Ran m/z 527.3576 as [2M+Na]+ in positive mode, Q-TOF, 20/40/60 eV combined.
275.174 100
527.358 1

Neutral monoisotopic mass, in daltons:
252.1838
So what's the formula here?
C14H24N2O2
